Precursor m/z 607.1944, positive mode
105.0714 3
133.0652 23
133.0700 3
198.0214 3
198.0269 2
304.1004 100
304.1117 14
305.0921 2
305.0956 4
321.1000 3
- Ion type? [2M+H]+
- Best-fit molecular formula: C16H17NO3S
- What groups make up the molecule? amide; sulfone; benzene ring
- Structure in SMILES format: CCc1ccc(C(=O)Nc2cccc(S(C)(=O)=O)c2)cc1
- Which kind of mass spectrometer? Bruker timsTOF Pro 2
- Collision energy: 20/40/60 eV combined
- Collision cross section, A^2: 237.1
